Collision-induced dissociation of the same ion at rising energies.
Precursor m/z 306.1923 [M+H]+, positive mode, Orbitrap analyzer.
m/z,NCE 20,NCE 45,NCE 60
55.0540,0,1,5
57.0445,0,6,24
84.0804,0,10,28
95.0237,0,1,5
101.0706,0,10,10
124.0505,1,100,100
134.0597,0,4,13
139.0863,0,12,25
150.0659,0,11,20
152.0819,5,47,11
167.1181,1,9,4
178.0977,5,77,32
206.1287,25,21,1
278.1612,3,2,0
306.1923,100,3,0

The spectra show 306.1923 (C15H24N5O2+) as the strongest signal at low energy, with 124.0505 (C5H6N3O+) taking its place at high energy.
fragments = 206.1287 C11H16N3O+; 178.0977 C9H12N3O+; 152.0819 C7H10N3O+; 150.0659 C7H8N3O+; 139.0863 C7H11N2O+; 134.0597 C8H8NO+; 124.0505 C5H6N3O+; 84.0804 C5H10N+
formula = C15H23N5O2
smiles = CCOc1cc(N2CCC(N3CCCNC3=O)CC2)ncn1
